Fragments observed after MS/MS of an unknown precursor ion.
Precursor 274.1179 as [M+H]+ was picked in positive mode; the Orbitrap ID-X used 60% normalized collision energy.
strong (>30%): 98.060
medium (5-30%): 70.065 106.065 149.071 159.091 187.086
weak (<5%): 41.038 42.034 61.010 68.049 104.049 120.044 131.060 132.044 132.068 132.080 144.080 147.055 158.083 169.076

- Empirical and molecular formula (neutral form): C14H15N3O3
- Substructure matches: lactam, imide, aniline nitrogen, benzene ring
- Any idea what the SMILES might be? CN1C(=O)CCC(N2Cc3c(N)cccc3C2=O)C1=O
